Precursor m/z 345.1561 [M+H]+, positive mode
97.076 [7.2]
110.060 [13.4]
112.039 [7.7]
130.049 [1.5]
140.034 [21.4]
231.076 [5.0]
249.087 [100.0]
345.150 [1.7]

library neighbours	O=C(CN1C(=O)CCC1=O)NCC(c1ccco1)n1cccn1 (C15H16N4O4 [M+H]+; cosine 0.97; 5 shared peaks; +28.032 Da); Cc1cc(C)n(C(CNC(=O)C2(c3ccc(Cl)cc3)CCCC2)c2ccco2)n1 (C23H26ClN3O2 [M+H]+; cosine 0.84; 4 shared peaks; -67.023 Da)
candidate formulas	C17H20N4O4 (+1.1 ppm), C15H22F2N4OS (+1.7 ppm), C14H21FN4O5 (-2.3 ppm), C18H16N8 (-2.8 ppm), C20H19F3N2 (-3.5 ppm); 31 CHNOPSFCl formulas within 5 ppm
formula	C17H20N4O4
fragments	249.087 C12H13N2O4+, 140.034 C6H6NO3+, 112.039 C5H6NO2+, 110.060 C6H8NO+, 97.076 C5H9N2+
rdbe	10
smiles	Cc1cc(C)n(C(CNC(=O)CN2C(=O)CCC2=O)c2ccco2)n1
instrument	Orbitrap ID-X
collision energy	20% (normalized)
